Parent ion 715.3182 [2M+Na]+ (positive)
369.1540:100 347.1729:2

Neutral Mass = 346.1641
Formula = C17H22N4O4
Precursor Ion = C34H44N8NaO8+
Instrument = Bruker timsTOF Pro 2
Collision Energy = 20 eV
Ccs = 249.5
